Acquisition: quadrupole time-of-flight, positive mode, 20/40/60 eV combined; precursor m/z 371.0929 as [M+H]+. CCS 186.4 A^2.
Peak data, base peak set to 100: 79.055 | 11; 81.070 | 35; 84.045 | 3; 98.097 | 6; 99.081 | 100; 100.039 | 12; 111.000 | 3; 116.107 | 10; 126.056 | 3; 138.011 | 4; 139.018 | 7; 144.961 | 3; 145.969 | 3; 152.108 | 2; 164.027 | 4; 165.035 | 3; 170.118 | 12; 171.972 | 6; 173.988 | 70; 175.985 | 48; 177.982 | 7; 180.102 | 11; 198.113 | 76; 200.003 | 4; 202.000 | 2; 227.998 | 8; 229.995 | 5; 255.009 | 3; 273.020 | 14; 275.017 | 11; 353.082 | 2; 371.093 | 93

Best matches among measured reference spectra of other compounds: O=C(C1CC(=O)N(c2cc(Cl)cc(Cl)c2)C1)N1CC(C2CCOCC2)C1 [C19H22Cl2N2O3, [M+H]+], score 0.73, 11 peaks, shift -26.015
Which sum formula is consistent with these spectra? C17H20Cl2N2O3
Looking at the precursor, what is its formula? C17H21Cl2N2O3+
SMILES: CC(NC(=O)C1CC(=O)N(c2cc(Cl)cc(Cl)c2)C1)C1CCCO1
